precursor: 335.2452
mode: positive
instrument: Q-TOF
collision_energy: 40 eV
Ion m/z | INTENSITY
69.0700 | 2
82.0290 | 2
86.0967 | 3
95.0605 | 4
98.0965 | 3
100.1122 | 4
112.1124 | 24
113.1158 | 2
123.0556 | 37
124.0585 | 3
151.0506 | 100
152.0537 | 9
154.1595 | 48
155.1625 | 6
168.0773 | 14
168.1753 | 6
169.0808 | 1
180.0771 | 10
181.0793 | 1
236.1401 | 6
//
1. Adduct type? [M+H]+
2. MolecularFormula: C18H30N4O2
3. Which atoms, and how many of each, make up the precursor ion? C18H31N4O2+
4. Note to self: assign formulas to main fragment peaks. 236.1401 C12H18N3O2+; 180.0771 C8H10N3O2+; 168.1753 C11H22N+; 168.0773 C7H10N3O2+; 154.1595 C10H20N+; 151.0506 C7H7N2O2+; 123.0556 C6H7N2O+; 112.1124 C7H14N+
5. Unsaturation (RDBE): 6
6. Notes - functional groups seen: amide; tertiary amine; piperidine
7. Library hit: 5,6-dimethyl-N-[3-methyl-2-(4-methylpiperidin-1-yl)butyl]-3-oxo-3,4-dihydropyrazine-2-carboxamide
8. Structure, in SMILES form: Cc1nc(C(=O)NCC(C(C)C)N2CCC(C)CC2)c(=O)[nH]c1C
